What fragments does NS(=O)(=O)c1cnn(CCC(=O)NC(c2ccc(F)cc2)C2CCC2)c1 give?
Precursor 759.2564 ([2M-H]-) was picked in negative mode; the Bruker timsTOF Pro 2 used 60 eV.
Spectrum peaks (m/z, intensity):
77.9658; 0.06 <NO2S->
146.0034; 1.00 <C3H4N3O2S->
147.9991; 0.02
300.1520; 0.13 <C17H19FN3O->
Ion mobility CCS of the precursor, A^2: 257.7
